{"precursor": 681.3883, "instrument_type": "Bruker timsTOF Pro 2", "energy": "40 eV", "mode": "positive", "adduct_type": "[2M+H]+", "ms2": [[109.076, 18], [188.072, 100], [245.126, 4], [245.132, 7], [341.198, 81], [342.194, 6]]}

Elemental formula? C19H24N4O2
Which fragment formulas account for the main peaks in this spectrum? 341.198 C19H25N4O2+; 188.072 C11H10NO2+; 109.076 C6H9N2+
Best-matching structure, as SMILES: C1(=O)Nc2ccc(C(=O)N(CC)Cc3cnn(CC)c3)cc2C1(C)C
